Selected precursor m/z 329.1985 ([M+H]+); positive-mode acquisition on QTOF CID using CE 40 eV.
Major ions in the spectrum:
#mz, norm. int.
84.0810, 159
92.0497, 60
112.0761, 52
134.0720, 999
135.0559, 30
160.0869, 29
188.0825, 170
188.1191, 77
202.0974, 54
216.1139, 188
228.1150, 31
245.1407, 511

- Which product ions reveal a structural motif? 84.0810 = tetrahydropyridinium (piperidine type)
- From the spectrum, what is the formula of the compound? C18H24N4O2
- Compound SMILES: Cc1cccnc1-c1noc(C2CCCN(C(=O)C(C)(C)C)C2)n1
